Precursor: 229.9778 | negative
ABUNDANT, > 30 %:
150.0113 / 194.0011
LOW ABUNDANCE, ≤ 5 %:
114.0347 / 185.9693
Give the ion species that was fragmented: [M+Cl]-. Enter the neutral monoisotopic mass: 195.0087. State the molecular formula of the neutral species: C9H6ClNO2. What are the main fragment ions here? 194.0011 C9H5ClNO2-; 150.0113 C8H5ClN-; 114.0347 C8H4N-. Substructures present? carboxylic acid; benzene ring; indole; aryl chloride. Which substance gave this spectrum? 5-Chloroindole-2-carboxylic acid. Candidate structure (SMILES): O=C(O)c1cc2cc(Cl)ccc2[nH]1. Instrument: Orbitrap ID-X, MSn scans merged into one pseudo-MS2. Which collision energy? stepped or merged NCE 15/20/40/60.
